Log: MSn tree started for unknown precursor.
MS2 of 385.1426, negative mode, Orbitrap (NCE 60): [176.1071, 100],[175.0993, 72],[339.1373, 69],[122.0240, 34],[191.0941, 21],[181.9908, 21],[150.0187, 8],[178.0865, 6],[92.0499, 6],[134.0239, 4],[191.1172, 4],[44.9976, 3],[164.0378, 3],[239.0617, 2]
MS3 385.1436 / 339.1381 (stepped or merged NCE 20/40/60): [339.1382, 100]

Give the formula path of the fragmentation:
C17H25N2O6S-, minus CH2O2 gives C16H23N2O4S-
- Note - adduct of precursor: [M+HCOO]-
- Which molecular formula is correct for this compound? C16H24N2O4S
- SMILES: CC(C)(C)C(=O)Nc1ccc(S(=O)(=O)NCC2CCCO2)cc1
